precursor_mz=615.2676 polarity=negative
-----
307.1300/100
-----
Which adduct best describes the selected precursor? [2M-H]-
Molecular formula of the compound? C15H20N2O5
Determine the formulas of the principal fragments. 307.1300 C15H19N2O5-
Predicted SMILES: CC(C)Cc1cc(C(=O)N2CCOCC2C(=O)O)cc(O)n1
Instrument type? Bruker timsTOF Pro 2
Collision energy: 20 eV
Collision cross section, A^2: 234.4
